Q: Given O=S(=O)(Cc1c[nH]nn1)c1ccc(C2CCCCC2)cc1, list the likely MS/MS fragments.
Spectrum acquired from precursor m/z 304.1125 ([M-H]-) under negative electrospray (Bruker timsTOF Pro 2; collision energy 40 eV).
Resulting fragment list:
63.962 20 O2S-
159.118 495 C12H15-
175.113 76
223.079 999 C12H15O2S-
